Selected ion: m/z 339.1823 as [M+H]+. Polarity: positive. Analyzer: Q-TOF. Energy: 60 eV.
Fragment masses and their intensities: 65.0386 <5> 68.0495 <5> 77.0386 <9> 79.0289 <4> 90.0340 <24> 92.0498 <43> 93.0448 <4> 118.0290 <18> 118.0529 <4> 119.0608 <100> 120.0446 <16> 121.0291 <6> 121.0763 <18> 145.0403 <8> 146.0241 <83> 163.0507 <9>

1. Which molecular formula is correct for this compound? C19H22N4O2
2. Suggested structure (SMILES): CCC(C)NC(=O)c1ccc(NC(=O)c2ccnc(C3CC3)n2)cc1
